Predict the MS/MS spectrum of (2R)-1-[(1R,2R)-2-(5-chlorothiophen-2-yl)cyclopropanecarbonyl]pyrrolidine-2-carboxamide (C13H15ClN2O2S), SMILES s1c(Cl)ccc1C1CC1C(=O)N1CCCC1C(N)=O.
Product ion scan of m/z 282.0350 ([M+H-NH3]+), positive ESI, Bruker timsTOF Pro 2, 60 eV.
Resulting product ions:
72.9840,5
77.0387,18
78.0476,11
78.9417,5
79.0515,10
91.0543,7
121.0111,56 "C7H5S+"
122.0193,100 "C7H6S+"
132.0031,7 "C8H4S+"
150.0142,18
